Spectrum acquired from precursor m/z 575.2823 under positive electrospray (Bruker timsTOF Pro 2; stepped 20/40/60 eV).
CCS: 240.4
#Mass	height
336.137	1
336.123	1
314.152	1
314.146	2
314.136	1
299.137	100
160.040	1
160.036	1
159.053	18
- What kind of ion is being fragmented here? [2M+Na]+
- Determine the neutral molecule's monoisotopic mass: 276.1474
- Give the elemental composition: C15H20N2O3
- Rings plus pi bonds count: 7
- Resolved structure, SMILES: Cc1cccc(C(=O)NC2(C)CCCCC2C(=O)O)n1
